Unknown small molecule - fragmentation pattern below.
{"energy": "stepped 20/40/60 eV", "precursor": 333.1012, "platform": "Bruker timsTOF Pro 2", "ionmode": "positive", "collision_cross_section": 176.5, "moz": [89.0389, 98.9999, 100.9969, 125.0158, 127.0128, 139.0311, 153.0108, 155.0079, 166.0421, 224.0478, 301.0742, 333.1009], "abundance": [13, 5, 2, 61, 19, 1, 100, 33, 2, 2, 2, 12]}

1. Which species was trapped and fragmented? [M+H]+
2. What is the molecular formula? C17H17ClN2O3
3. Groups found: ester; amide; methoxy; benzene ring; pyridine; aryl chloride
4. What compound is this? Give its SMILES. COC(=O)CN(C(=O)c1cc(C)cc(Cl)c1)c1cccc(C)n1
